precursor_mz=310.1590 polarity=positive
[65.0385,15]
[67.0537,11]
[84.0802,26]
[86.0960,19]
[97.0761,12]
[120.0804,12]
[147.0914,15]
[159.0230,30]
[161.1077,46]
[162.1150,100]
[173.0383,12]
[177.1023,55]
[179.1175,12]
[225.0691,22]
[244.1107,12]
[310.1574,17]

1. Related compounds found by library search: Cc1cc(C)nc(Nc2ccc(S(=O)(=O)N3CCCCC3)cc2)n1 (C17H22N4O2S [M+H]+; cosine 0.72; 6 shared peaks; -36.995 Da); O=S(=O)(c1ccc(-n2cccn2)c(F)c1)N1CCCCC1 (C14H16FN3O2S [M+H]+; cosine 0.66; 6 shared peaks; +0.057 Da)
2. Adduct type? [M+H]+
3. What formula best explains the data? C15H23N3O2S
4. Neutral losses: C5H11N (piperidine) to 225.0691
5. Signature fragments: 84.0802 = tetrahydropyridinium (piperidine type)
6. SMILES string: CC#CCCn1nc(C)c(S(=O)(=O)N2CCCCC2)c1C
7. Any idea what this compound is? 1-{[3,5-dimethyl-1-(pent-3-yn-1-yl)-1H-pyrazol-4-yl]sulfonyl}piperidine
8. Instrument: Bruker timsTOF Pro 2
9. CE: 40 eV
10. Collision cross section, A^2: 172.9
